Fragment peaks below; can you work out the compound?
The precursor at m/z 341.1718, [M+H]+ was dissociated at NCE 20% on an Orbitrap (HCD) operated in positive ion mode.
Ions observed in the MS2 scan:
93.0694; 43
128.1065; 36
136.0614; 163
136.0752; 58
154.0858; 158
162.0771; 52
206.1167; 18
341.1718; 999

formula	C17H20N6O2
smiles	COc1c(C)ccc(NC(=O)C(C)n2cnc3c(N)ncnc32)c1C
